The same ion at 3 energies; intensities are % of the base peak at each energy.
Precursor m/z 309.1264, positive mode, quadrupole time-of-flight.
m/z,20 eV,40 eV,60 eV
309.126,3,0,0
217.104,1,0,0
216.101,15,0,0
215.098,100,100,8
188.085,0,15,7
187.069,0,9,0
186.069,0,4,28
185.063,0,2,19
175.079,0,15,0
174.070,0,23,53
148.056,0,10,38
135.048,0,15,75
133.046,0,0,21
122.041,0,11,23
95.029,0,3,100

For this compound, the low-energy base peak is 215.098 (C13H12FN2+) and the high-energy base peak is 95.029 (C6H4F+).
What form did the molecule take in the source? [M+H]+
Formula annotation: C16H13FN6
Putative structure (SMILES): N#Cc1ncn(Cc2nn(-c3ccc(F)cc3)c3c2CCC3)n1
